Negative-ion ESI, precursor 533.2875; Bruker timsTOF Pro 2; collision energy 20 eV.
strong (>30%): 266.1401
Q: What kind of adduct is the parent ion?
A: [2M-H]-
Q: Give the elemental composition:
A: C14H21NO4
Q: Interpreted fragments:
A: 266.1401 C14H20NO4-
